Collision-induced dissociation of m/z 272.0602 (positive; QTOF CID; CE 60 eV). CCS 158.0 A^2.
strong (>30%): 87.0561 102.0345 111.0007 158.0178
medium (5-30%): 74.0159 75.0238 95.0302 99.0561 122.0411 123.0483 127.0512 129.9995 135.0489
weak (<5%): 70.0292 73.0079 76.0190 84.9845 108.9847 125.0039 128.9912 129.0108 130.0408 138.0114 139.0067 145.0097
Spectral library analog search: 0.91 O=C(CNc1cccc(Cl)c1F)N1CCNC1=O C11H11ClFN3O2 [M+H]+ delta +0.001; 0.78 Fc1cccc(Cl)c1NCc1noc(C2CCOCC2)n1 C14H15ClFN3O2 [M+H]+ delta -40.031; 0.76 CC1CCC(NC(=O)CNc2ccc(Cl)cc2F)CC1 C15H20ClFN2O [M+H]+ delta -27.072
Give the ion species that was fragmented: [M+H]+
Computed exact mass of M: 271.0524
Based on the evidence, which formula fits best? C11H11ClFN3O2
Structure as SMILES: C1CNC(=O)N1C(=O)CNc1ccc(Cl)cc1F
